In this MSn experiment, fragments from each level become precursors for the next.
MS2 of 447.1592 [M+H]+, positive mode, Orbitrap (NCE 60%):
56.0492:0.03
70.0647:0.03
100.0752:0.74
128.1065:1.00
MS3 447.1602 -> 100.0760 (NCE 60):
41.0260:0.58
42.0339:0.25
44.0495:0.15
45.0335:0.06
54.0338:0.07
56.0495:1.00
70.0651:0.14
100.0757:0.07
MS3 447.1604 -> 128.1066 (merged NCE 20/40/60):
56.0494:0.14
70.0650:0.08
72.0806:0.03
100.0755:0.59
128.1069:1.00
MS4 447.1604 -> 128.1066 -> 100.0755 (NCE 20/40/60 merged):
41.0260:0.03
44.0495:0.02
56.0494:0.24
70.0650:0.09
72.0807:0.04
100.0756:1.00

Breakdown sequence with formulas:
C22H25ClFN4O3+ -(C17H15ClFN3O2)-> C5H10NO+
C22H25ClFN4O3+ -(C15H11ClFN3O2)-> C7H14NO+ -(C2H4)-> C5H10NO+
Formula: C22H24ClFN4O3
Class: Benzodiazines
Smiles: O1CCN(CCCOc2cc3c(Nc4ccc(F)c(Cl)c4)ncnc3cc2OC)CC1
Name: Gefitinib
